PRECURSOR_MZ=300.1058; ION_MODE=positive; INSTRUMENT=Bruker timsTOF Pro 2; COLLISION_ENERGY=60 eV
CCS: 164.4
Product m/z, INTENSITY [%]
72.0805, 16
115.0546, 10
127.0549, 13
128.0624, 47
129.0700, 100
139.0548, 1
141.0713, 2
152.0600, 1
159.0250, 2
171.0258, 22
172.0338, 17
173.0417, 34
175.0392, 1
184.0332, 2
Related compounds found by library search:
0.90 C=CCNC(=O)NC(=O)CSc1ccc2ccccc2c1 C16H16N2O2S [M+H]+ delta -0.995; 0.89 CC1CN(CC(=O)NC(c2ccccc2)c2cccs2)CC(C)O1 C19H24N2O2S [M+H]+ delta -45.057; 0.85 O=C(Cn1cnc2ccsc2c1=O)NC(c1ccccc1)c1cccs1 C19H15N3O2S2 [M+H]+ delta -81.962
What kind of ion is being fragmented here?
[M+H-NH3]+
Formulas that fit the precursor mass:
C17H20N2O2S (+1.7 ppm), C15H25O3PS (-3.6 ppm), C16H25ClO2S (-4.1 ppm), C11H22F2N2O4S (-5.6 ppm), C12H18F2N6S (-9.8 ppm); 52 CHNOPSFCl formulas within 10 ppm
Proposed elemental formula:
C17H20N2O2S
Main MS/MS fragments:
173.0417 C11H9S+, 172.0338 C11H8S+, 171.0258 C11H7S+, 129.0700 C10H9+, 128.0624 C10H8+
Inferred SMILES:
C(=O)(CSc1ccc2ccccc2c1)N(CC(N)=O)C(C)C
Best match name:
N-(carbamoylmethyl)-2-(naphthalen-2-ylsulfanyl)-N-(propan-2-yl)acetamide
